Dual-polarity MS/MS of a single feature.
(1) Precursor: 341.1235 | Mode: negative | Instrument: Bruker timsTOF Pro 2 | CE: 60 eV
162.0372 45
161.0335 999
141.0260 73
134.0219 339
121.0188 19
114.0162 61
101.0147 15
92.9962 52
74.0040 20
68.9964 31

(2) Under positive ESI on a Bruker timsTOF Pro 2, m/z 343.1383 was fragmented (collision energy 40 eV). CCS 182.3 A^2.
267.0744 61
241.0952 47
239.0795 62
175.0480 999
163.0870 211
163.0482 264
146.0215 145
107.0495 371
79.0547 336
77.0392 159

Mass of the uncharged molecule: 342.1308 from 341.1235 as [M-H]-, 342.1310 from 343.1383 as [M+H]+.
Question: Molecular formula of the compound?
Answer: C15H17F3N4O2
Question: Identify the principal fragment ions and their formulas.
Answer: from the [M+H]+ precursor, 175.0480 C7H6F3N2+; 163.0870 C9H11N2O+; 163.0482 C6H6F3N2+; 146.0215 C6H3F3N+; 79.0547 C6H7+
Question: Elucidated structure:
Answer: Cc1noc(C2CC(O)C(CNc3cc(C(F)(F)F)ccn3)C2)n1
